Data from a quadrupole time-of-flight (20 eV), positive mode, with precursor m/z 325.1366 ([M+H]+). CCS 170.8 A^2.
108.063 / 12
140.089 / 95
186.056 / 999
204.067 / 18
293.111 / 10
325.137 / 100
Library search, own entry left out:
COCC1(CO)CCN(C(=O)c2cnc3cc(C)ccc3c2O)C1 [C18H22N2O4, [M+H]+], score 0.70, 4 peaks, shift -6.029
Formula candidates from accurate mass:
C16H18F2N2O3 (+2.4 ppm), C24H17F (-6.5 ppm), C13H22F2N2O3S (-8.0 ppm), C14H26FO3PS (-9.6 ppm); 48 CHNOPSFCl formulas within 10 ppm
What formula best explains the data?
C16H18F2N2O3
Peak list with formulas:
140.089 C5H12F2NO+
Chemical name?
N-(2,2-difluoroethyl)-4-hydroxy-N-(2-methoxyethyl)-8-methylquinoline-3-carboxamide
Which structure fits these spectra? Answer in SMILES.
COCCN(CC(F)F)C(=O)c1cnc2c(C)cccc2c1O
